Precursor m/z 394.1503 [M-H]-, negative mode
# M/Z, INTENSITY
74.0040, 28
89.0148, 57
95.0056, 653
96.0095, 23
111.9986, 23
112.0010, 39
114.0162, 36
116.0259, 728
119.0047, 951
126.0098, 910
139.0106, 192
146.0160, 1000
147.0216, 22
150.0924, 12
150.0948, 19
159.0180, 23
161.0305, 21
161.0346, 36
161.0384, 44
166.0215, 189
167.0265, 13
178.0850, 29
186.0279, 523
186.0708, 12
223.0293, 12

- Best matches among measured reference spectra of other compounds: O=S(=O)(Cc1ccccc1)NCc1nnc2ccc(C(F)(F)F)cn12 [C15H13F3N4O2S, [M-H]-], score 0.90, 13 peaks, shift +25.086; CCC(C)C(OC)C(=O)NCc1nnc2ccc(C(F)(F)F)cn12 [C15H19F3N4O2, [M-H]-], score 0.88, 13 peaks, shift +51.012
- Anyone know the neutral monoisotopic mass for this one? 395.1569
- Molecular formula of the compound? C18H20F3N5O2
- Connectivity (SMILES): O=C(NCc1nnc2ccc(C(F)(F)F)cn12)C1CC(=O)N(C2CCCC2)C1
- Instrument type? Bruker timsTOF Pro 2
- CE: 60 eV
- Collision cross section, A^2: 190.2
